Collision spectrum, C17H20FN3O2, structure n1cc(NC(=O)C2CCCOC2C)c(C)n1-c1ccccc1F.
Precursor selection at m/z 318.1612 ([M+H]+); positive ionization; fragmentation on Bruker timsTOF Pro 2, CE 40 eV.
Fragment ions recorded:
- Intense (>30%): 99.081 [C6H11O+],136.056,175.067 [C10H8FN2+],190.078 [C10H9FN3+],192.093 [C10H11FN3+],218.073 [C11H9FN3O+]
- Moderate (5-30%): 148.056,318.162 [C17H21FN3O2+]
